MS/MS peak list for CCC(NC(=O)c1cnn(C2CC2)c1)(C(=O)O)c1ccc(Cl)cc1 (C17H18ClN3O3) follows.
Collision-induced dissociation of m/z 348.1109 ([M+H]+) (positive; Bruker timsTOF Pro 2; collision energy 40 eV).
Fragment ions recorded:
No.	Product m/z	Height	Annotation
1	95.0245	10	C4H3N2O+
2	113.0157	2	C6H6Cl+
3	125.0159	2	C7H6Cl+
4	135.0560	100	C7H7N2O+
5	141.0107	8	C7H6ClO+
6	152.0822	4	C7H10N3O+
7	168.0581	8	C9H11ClN+
